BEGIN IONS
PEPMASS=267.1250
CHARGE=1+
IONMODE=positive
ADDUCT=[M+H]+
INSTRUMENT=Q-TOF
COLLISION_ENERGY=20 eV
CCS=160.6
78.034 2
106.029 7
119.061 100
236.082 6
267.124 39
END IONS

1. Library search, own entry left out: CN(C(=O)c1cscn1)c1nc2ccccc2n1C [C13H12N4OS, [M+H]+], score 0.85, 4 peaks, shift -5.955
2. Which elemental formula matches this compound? C15H14N4O
3. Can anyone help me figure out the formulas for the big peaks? 236.082 C14H10N3O+; 119.061 C7H7N2+; 106.029 C6H4NO+
4. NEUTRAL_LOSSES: CH5N (methylamine) to 236.082
5. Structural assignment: CN(C(=O)c1cccnc1)c1nc2ccccc2n1C
